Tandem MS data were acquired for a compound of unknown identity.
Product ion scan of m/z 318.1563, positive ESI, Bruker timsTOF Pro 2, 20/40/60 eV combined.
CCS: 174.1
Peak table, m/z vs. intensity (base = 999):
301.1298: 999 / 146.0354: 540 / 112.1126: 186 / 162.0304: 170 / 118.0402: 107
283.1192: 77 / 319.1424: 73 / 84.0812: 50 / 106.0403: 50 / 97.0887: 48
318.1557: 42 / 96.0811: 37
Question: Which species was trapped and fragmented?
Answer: [M+H]+
Question: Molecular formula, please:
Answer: C15H19N5O3
Question: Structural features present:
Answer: amide, alcohol, pyrrolidine, pyrazole, pyrimidine
Question: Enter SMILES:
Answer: CC(C)(O)C1CCCN1C(=O)c1ccnc2c(C(N)=O)cnn12
